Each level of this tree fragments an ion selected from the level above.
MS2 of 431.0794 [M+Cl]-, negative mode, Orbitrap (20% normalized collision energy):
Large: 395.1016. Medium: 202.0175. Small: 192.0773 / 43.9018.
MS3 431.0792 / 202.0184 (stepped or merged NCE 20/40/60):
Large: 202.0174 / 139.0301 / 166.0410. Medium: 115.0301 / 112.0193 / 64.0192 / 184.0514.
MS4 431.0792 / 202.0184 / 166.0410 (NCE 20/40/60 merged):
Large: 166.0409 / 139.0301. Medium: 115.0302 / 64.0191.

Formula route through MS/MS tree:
C19H17Cl2N6O2-, minus C9H12ClN3O2 gives C10H5ClN3-, minus ClH gives C10H4N3-
1. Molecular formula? C19H17ClN6O2
2. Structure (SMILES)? CC(=O)c1cc(C(=O)NC(C)Cn2ccc(-c3ccc(C#N)c(Cl)c3)n2)[nH]n1
